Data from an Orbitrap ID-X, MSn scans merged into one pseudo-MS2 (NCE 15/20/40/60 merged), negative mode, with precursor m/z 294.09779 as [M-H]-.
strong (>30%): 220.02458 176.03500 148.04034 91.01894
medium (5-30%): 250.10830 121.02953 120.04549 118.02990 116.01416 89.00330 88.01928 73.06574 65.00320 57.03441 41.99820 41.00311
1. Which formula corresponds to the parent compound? C14H17NO6
2. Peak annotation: 250.10830 C13H16NO4-; 220.02458 C10H6NO5-; 176.03500 C9H6NO3-; 148.04034 C8H6NO2-; 116.01416 C7H2NO-; 91.01894 C6H3O-; 65.00320 C4HO-; 57.03441 C3H5O-
3. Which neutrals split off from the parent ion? CO2 (carbon dioxide) to 250.10830
4. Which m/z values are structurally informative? 41.99820 = cyanate
5. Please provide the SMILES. CC(C)(C)OC(=O)NC(C(=O)O)c1ccc2c(c1)OCO2
